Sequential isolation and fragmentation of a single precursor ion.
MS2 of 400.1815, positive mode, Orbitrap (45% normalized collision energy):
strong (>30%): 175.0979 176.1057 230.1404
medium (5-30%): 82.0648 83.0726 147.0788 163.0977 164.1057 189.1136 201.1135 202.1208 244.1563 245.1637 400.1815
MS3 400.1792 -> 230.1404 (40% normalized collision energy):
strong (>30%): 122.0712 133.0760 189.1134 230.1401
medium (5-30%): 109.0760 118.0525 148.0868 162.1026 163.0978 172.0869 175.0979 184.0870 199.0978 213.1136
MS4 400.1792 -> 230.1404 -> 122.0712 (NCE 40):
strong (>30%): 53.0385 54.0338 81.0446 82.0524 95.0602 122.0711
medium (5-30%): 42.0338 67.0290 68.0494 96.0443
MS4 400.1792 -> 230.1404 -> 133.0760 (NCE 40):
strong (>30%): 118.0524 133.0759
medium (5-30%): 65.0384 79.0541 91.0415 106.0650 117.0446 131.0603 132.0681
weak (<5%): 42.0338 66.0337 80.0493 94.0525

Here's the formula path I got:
C20H26N5O2S+ -(C8H10O2S)-> C12H16N5+
adduct: [M+H]+
formula: C20H25N5O2S
smiles: Cc1cc(N2CCC(N(C)S(=O)(=O)Cc3ccccc3)C2)n2nc(C)cc2n1
